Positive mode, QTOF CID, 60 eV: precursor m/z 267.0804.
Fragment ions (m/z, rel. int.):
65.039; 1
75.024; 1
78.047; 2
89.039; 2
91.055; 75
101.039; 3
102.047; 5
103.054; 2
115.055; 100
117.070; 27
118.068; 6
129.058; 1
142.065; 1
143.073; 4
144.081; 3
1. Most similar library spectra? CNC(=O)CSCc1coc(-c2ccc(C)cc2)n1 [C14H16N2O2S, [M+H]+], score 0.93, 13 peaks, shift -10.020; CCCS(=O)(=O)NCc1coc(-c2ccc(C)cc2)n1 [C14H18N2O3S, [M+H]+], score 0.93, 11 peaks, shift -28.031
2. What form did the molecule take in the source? [M+H]+
3. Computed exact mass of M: 266.0725
4. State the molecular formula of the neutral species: C12H14N2O3S
5. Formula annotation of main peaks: 143.073 C10H9N+, 91.055 C7H7+
6. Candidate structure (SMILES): Cc1ccc(-c2nc(CNS(C)(=O)=O)co2)cc1
7. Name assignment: N-{[2-(4-methylphenyl)-1,3-oxazol-4-yl]methyl}methanesulfonamide
